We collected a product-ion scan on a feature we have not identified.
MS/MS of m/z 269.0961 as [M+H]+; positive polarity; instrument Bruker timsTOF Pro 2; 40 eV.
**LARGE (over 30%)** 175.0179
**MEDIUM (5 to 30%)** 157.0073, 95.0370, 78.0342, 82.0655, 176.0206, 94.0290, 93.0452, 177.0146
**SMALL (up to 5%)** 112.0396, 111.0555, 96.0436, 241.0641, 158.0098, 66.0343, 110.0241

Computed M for [M+H]+: 269.0961 - 1.0073 = 268.0888
Tolerance 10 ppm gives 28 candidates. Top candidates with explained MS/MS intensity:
C12H14ClFN4 -1.0 ppm, 74%
C10H10F2N6O +1.5 ppm, 79%
C9H17FN2O4S -1.8 ppm, 63%
C12H16N2O3S +2.5 ppm, 91%
C7H17ClN6OS +5.7 ppm, 85%
The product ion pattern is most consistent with C12H16N2O3S (mass error +2.5 ppm, RDBE 6).
Key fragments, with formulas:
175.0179 C5H7N2O3S+, loss of C7H10
157.0073 C5H5N2O2S+, loss of C7H12O
95.0370 C5H5NO+, loss of C7H12NO2S
82.0655 C5H8N+, loss of C7H9NO3S
78.0342 C5H4N+, loss of C7H13NO3S
Fragment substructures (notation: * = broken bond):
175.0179 *NS(=O)(=O)c1ccc(O*)nc1
157.0073 *NS(=O)(=O)c1ccc(*)nc1
95.0370 *Oc1ccc(*)cn1
82.0655 *NC1CC=CC1
Best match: CCOc1ccc(S(=O)(=O)NC2CC=CC2)cn1 [C12H16N2O3S]
